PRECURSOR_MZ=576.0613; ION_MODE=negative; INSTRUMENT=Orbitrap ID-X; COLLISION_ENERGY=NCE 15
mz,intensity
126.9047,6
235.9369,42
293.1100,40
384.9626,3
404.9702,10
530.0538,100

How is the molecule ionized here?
[M+HCOO]-
Provide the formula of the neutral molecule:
C21H21F3IN3O2
Parent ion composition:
C22H22F3IN3O4-
What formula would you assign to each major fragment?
530.0538 C21H20F3IN3O2-, 235.9369 C6H4FIN-, 126.9047 I-
Hallmark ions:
126.9047 = iodide
Elucidated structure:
O=C(c1ccc(F)c(F)c1Nc1ccc(I)cc1F)N1CC(O)(C2CCCCN2)C1
Identify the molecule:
Cobimetinib
